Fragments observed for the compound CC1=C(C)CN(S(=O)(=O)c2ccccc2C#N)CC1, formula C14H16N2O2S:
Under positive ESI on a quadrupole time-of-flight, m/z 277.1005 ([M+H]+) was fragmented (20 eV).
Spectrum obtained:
[95.0861, 0.262] C7H11+; [102.0343, 0.053] C7H4N+; [111.1047, 0.027] C7H13N+; [130.0405, 0.031]; [165.9961, 0.492] C7H4NO2S+;
[183.0225, 0.041] C7H7N2O2S+; [184.0068, 0.034]; [195.0229, 1.000] C8H7N2O2S+; [277.1013, 0.061] C14H17N2O2S+
